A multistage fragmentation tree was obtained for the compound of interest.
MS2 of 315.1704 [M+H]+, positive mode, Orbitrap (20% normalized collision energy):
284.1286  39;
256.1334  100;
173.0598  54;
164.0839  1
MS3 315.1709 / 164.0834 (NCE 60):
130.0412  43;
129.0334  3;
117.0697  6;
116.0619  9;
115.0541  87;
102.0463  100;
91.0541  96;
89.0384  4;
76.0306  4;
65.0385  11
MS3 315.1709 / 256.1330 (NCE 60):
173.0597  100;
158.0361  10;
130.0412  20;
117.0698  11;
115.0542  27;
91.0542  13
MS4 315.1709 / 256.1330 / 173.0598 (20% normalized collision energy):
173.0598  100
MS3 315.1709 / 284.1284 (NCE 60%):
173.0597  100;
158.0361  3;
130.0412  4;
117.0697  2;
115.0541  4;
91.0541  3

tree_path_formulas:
C18H23N2O3+, minus C2H5NO gives C16H18NO2+, minus C5H9N gives C11H9O2+
C18H23N2O3+, minus CH5N gives C17H18NO3+
State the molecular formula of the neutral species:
C18H22N2O3
Elucidated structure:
CCc1ccc2occ(C(=O)N3CCCCC3C(=O)NC)c2c1
